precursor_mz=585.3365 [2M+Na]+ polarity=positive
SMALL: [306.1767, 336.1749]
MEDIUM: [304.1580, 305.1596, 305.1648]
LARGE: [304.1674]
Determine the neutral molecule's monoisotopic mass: 281.1739. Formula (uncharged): C14H23N3O3. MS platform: Bruker timsTOF Pro 2. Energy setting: 20 eV. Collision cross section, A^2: 256.8.
